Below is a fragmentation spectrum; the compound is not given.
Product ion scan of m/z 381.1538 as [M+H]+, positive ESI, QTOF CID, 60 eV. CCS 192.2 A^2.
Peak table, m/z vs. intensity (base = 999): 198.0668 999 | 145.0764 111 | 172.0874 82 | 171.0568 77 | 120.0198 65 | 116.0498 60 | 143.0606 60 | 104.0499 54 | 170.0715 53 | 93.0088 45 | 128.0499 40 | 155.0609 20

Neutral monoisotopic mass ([M+H]+): 381.1538 - 1.0073 = 380.1465 Da
There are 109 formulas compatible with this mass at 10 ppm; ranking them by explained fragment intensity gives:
C13H17FN10O3 -1.0 ppm, 100%
C18H19F3N4O2 +1.3 ppm, 100%
C16H16N10O2 +2.0 ppm, 100%
C14H21N8O3P -2.4 ppm, 100%
C15H21ClN8O2 -2.8 ppm, 100%
While C18H19F3N4O2 and C16H16N10O2 explain an equal share of the peaks, the assignment goes to C18H19F3N4O2 (+1.3 ppm, RDBE 10).
Main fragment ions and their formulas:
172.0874 C10H10N3+, loss of C8H10F3NO2
170.0715 C10H8N3+, loss of C8H12F3NO2
104.0499 C7H6N+, loss of C11H14F3N3O2
Substructure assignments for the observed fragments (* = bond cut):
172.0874 *Nc1cnc(-c2ccccc2)nc1
170.0715 *Nc1cnc(-c2ccccc2)nc1
Hence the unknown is O=C(Nc1cnc(-c2ccccc2)nc1)NC(CC1CCCO1)C(F)(F)F, corresponding to C18H19F3N4O2.
